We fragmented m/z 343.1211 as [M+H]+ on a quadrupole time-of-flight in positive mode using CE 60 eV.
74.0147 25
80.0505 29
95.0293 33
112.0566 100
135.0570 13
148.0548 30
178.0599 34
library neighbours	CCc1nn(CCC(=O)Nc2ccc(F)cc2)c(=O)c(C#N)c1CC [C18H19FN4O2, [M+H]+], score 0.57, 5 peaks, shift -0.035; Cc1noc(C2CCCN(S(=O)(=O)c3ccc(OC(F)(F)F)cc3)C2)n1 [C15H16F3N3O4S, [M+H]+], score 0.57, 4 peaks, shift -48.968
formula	C17H15FN4O3
fragments	178.0599 C8H8N3O2+; 148.0548 C9H7FN+; 112.0566 C6H7FN+; 95.0293 C6H4F+
smiles	N#Cc1cn(C2CC2)c(=O)n(CCC(=O)Nc2cccc(F)c2)c1=O
